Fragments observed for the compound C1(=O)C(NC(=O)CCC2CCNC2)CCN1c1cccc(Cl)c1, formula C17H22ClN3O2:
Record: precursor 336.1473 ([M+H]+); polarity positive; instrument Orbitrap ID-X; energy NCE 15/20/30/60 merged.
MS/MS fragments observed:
67.0418[2], 80.0497[4], 82.0653[100], 126.0910[32], 140.0268[8], 336.1475[60]
